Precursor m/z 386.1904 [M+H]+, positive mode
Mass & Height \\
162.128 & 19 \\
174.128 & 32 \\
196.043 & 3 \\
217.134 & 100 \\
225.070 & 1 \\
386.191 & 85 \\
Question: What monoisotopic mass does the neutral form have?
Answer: 385.1824
Question: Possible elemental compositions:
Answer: C13H29ClFN7OS (+1.1 ppm), C21H27N3O2S (+1.9 ppm), C19H26F3N3S (+8.2 ppm), C26H27NS (-8.6 ppm); 73 CHNOPSFCl formulas within 10 ppm
Question: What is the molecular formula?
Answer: C21H27N3O2S
Question: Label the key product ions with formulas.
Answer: 217.134 C13H17N2O+; 174.128 C12H16N+; 162.128 C11H16N+
Question: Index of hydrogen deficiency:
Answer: 10
Question: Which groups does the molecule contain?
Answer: aniline nitrogen; urea; benzene ring; piperidine; morpholine; thiophene
Question: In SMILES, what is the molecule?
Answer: O=C(NCc1ccccc1N1CCCCC1)N1CCOC(c2ccsc2)C1
Question: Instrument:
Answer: Bruker timsTOF Pro 2
Question: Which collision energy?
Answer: 20 eV
Question: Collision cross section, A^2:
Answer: 194.7
